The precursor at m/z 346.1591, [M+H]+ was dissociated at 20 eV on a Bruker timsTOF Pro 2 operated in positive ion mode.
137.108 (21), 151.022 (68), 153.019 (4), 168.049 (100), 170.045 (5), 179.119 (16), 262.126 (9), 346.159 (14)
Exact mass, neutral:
345.1511
Candidate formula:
C18H23N3O2S
Molecule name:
N-[1-(5-methyl-1,2,4-oxadiazol-3-yl)cycloheptyl]-4H,5H,6H-cyclopenta[b]thiophene-2-carboxamide
Connectivity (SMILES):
Cc1nc(C2(NC(=O)c3cc4c(s3)CCC4)CCCCCC2)no1
